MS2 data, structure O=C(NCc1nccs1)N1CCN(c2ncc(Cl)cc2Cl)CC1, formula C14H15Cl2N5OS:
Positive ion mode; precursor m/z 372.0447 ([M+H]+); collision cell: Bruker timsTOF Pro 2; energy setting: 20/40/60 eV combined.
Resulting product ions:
major (> 30 %): m/z 98.0065 [C4H4NS+]	141.0123 [C5H5N2OS+]	188.9989	232.0408 [C9H12Cl2N3+]
moderate (5–30 %): m/z 145.9567	216.0099	258.0206	372.0454 [C14H16Cl2N5OS+]
minor (≤ 5 %): m/z 153.0225	161.9880	162.9833	186.9832	215.0146
